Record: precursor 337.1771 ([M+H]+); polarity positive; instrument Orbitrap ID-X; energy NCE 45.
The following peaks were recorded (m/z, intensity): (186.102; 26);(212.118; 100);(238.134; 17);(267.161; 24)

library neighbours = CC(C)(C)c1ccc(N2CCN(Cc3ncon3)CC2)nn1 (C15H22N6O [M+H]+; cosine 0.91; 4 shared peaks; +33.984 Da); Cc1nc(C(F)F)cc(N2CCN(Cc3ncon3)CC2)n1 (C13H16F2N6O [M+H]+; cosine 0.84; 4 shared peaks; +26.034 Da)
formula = C18H20N6O
fragments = 267.161 C16H19N4+; 238.134 C15H16N3+; 212.118 C13H14N3+; 186.102 C11H12N3+
smiles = Cc1ccccc1-c1ccc(N2CCN(Cc3nnco3)CC2)nn1
